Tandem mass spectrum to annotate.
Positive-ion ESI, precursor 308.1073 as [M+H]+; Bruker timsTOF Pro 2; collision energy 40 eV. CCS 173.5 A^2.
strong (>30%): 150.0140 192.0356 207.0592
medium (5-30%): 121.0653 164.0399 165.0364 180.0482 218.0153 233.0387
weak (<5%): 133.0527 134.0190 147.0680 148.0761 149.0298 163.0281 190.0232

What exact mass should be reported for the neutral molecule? 307.0991. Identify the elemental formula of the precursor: C14H18N3O3S+. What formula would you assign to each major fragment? 233.0387 C11H9N2O2S+; 218.0153 C10H6N2O2S+; 207.0592 C10H11N2OS+; 192.0356 C9H8N2OS+; 150.0140 C6H4N3S+. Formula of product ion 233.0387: C11H9N2O2S+. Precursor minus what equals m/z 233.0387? C3H9NO. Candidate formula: C14H17N3O3S. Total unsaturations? 8. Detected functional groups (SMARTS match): alcohol; methoxy; urea; benzene ring; thiazole. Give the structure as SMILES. COc1ccc(-c2csc(NC(=O)NC(C)CO)n2)cc1.
